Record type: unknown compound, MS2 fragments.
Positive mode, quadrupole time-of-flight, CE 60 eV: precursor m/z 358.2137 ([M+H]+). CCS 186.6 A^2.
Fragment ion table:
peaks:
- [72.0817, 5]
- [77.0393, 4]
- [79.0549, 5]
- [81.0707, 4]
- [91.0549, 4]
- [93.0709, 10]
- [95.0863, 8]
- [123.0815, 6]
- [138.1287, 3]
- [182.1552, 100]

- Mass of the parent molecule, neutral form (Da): 357.2052
- Fragmentation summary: 182.1552 C11H20NO+; 123.0815 C8H11O+; 95.0863 C7H11+; 93.0709 C7H9+; 79.0549 C6H7+
- Elemental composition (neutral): C20H27N3O3
- Rings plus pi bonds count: 9
- Functional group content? amide, lactam, tertiary amine, benzene ring, piperidine
- Write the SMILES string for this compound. CC(C(=O)N1CC(=O)Nc2ccccc21)N1CCCC2(CCOCC2)C1
